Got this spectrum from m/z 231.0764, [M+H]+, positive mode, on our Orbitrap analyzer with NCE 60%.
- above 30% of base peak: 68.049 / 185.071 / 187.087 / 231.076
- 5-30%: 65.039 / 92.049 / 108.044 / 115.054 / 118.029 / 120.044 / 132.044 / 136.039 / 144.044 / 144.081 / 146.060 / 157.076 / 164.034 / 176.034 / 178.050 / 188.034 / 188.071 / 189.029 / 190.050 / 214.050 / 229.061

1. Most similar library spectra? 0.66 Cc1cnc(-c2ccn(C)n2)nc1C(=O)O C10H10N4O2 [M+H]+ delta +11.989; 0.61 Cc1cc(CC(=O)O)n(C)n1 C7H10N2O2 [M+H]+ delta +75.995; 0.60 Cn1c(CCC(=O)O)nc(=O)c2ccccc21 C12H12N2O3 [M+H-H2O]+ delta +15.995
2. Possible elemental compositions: C12H10N2O3 (-0.1 ppm), C8H14F3O2P (+3.4 ppm), C5H16ClN4O2P (-3.5 ppm); 9 CHNOPSFCl formulas within 5 ppm
3. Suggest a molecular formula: C12H10N2O3
4. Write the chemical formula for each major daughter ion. 214.050 C12H8NO3+; 189.029 C9H5N2O3+; 188.034 C10H6NO3+; 187.087 C11H11N2O+; 185.071 C11H9N2O+; 157.076 C10H9N2+
5. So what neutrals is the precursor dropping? H3N (ammonia) to 214.050; CO2 (carbon dioxide) to 187.087; CH2O2 (formic acid (or H2O + CO)) to 185.071
6. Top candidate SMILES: O=C(O)c1ccc2c(=O)n3c(nc2c1)CCC3
